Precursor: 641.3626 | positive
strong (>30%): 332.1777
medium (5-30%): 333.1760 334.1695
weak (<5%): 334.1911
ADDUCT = [2M+Na]+
FORMULA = C16H27N3OS
FRAGMENTS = 332.1777 C16H27N3NaOS+
INSTRUMENT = Bruker timsTOF Pro 2
COLLISION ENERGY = 20/40/60 eV combined
CCS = 255.6
